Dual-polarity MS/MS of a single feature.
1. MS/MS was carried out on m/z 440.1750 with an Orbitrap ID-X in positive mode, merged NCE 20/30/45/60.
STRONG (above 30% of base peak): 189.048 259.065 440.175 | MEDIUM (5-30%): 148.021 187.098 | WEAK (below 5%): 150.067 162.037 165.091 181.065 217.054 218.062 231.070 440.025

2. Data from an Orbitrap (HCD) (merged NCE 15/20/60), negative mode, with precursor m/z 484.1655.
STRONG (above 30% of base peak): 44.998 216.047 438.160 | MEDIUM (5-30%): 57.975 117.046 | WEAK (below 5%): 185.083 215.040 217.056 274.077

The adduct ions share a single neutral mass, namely 439.1677 from 440.1750 as [M+H]+, 439.1673 from 484.1655 as [M+HCOO]-.
1. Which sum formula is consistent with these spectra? C22H25N5O3S
2. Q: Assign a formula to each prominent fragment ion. from the [M+H]+ precursor, 259.065 C12H11N4OS+, 231.070 C11H11N4S+, 187.098 C10H11N4+, 165.091 C10H13O2+
3. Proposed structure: COc1ccc(CCNC(=O)CSc2nnc3n2CCN3c2ccccc2)cc1OC
